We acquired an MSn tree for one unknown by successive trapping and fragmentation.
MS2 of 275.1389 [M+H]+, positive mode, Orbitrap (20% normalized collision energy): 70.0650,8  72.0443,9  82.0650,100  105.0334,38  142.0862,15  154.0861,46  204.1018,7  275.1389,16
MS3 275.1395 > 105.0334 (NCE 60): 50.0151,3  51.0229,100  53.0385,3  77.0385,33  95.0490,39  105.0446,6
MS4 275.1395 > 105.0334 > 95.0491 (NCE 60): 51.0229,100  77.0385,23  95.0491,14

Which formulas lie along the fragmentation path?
C15H19N2O3+ -(C8H14N2O2)-> C7H5O+
Question: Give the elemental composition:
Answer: C15H18N2O3
Question: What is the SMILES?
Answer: CC1OC2(CCN(C(=O)c3ccccc3)CC2)NC1=O
